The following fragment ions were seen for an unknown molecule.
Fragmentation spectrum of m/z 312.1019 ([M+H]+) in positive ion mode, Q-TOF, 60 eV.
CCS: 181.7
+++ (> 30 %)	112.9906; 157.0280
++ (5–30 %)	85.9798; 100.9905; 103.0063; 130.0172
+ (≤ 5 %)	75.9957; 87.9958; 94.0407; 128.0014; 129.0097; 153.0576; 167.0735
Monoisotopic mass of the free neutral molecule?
311.0938
What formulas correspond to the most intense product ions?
157.0280 C5H6ClN4+; 130.0172 C4H5ClN3+; 112.9906 C4H2ClN2+
Proposed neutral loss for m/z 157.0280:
C11H9N
Molecular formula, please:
C16H14ClN5
RDBE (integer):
12
Which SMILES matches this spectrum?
N#Cc1ccc(C2=CCN(c3ncnc(N)c3Cl)CC2)cc1
